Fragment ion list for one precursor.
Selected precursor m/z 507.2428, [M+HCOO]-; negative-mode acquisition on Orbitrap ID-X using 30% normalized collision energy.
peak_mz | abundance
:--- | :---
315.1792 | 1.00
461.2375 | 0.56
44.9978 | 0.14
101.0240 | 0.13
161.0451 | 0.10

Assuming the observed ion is [M+HCOO]-, M is 507.2428 - 44.9982 = 462.2446 Da.
72 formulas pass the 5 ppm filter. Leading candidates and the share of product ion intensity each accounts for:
C23H39FO6S -1.2 ppm, 100%
C19H30N10O4 -1.2 ppm, 100%
C21H33F3N4O4 -1.7 ppm, 100%
C16H39N4O9P -1.9 ppm, 100%
C22H38O10 -4.1 ppm, 100%
Coverage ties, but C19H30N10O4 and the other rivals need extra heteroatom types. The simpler C22H38O10 is right (-4.1 ppm; RDBE 4).
Candidate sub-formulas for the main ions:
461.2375 C22H37O10-, loss of formic acid from the adduct (CH2O2)
315.1792 C16H27O6-, loss of C7H12O6
161.0451 C6H9O5-, loss of C17H30O7
101.0240 C4H5O3-, loss of C19H34O9
44.9978 CHO2-, loss of C22H38O10
Possible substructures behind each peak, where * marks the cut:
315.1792 *OCC1OC(OCC2CCC3CC2C3(C)C)C(O)C(O)C1O
161.0451 *OC1OC(C)C(O)C(O)C1O
101.0240 *OC(C)C(O)C(*)O
Confirmed: CC1OC(OCC2OC(OCC3CCC4CC3C4(C)C)C(O)C(O)C2O)C(O)C(O)C1O (C22H38O10).
Compound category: Prenol lipids
